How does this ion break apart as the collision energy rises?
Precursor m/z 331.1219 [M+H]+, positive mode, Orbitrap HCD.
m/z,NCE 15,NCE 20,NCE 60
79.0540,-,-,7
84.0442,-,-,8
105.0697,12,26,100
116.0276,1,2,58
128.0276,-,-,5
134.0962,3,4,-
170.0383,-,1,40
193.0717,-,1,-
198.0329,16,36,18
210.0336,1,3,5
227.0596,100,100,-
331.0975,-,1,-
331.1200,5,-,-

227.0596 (C8H11N4O2S+) dominates at low energy and 105.0697 (C8H9+) at high energy.
{"fragments": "227.0596 C8H11N4O2S+; 198.0329 C7H8N3O2S+; 170.0383 C6H8N3OS+; 116.0276 C3H6N3S+; 105.0697 C8H9+", "formula": "C16H18N4O2S", "smiles": "Cc1nnc(NC(=O)C2CC(=O)N(C(C)c3ccccc3)C2)s1"}
